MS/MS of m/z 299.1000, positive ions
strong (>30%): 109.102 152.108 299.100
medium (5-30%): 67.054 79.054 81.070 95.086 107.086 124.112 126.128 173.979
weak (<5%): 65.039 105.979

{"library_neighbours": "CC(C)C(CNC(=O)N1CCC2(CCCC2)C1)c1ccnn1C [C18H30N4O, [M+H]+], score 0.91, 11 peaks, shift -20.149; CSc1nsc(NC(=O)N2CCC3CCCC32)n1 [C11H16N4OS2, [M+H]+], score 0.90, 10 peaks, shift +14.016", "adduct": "[M+H]+", "neutral_mass": "298.0922", "formula": "C12H18N4OS2", "fragments": "152.108 C9H14NO+, 109.102 C8H13+, 67.054 C5H7+", "smiles": "CSc1nsc(NC(=O)N2CCC3CCCCC32)n1", "name": "N-[3-(methylsulfanyl)-1,2,4-thiadiazol-5-yl]-octahydro-1H-indole-1-carboxamide", "instrument": "Bruker timsTOF Pro 2", "collision_energy": "stepped 20/40/60 eV", "ccs": "170.0"}
